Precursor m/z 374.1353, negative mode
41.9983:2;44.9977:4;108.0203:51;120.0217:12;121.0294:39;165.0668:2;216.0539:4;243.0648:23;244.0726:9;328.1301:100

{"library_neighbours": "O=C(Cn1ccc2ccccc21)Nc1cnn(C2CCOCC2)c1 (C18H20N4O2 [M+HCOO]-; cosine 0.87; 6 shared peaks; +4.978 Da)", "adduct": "[M+HCOO]-", "neutral_mass": "329.1376", "formula": "C17H19N3O4", "fragments": "328.1301 C17H18N3O4-; 121.0294 C7H5O2-; 108.0203 C4H2N3O-", "neutral_losses": "CH2O2 (formic acid from the adduct) to 328.1301", "groups": "ester, amide, methoxy, benzene ring, pyrazole", "smiles": "c1(NC(=O)c2ccc(C(=O)OC)cc2)cnn(C2CCOCC2)c1", "instrument": "Orbitrap ID-X, MSn scans merged into one pseudo-MS2", "collision_energy": "merged NCE 15/20/40/60"}
